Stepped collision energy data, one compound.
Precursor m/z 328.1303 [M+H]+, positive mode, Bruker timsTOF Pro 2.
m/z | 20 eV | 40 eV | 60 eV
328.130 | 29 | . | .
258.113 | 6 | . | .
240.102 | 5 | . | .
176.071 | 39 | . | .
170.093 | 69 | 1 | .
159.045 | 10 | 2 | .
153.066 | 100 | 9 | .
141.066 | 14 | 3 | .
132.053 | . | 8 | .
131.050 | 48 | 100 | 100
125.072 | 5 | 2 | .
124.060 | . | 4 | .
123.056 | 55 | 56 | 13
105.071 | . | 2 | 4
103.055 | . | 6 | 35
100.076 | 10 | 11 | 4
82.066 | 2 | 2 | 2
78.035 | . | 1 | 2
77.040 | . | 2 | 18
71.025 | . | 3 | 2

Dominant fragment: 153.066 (C7H9N2O2+) at low energy, 131.050 (C9H7O+) at high energy.
Question: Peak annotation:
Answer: 176.071 C10H10NO2+, 170.093 C7H12N3O2+, 153.066 C7H9N2O2+, 141.066 C6H9N2O2+, 131.050 C9H7O+, 123.056 C6H7N2O+, 103.055 C8H7+, 100.076 C5H10NO+
Question: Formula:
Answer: C17H17N3O4
Question: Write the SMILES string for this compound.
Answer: c1cccc2c(CC(=O)NC3(c4ncon4)CCOCC3)coc12
Question: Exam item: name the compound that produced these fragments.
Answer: 2-(1-benzofuran-3-yl)-N-[4-(1,2,4-oxadiazol-3-yl)oxan-4-yl]acetamide
